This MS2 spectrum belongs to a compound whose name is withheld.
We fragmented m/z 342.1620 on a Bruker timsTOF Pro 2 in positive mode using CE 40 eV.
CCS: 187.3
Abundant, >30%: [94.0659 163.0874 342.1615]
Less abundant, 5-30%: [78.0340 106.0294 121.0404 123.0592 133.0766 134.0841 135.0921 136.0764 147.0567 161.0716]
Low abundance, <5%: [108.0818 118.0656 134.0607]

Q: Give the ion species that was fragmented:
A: [M+H]+
Q: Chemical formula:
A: C19H20FN3O2
Q: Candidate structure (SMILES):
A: O=C(c1ccc(NC2CC2)nc1)N1CCOC(c2ccc(F)cc2)C1
